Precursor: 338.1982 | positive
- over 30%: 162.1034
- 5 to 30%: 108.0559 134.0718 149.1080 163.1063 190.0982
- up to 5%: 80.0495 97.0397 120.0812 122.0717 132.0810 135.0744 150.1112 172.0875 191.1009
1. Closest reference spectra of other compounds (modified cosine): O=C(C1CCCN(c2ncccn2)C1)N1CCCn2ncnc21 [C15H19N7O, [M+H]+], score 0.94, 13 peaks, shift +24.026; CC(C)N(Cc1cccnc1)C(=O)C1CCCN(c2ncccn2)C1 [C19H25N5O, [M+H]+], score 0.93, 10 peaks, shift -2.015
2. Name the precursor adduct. [M+H]+
3. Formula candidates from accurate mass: C16H32FNOS2 (0.0 ppm), C16H24FN5O2 (-1.4 ppm), C19H23N5O (+2.0 ppm), C11H27N7O3S (+3.9 ppm), C16H27N5OS (-8.0 ppm); 23 CHNOPSFCl formulas within 10 ppm
4. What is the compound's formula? C19H23N5O
5. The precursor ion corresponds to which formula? C19H24N5O+
6. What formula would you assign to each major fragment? 190.0982 C10H12N3O+; 162.1034 C9H12N3+; 149.1080 C9H13N2+; 134.0718 C7H8N3+; 122.0717 C6H8N3+; 108.0559 C5H6N3+; 80.0495 C5H6N+
7. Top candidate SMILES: O=C(C1CCCN(c2ncccn2)C1)N1CCCC1c1ccccn1
8. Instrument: Bruker timsTOF Pro 2
9. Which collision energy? 40 eV
10. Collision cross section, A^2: 177.5
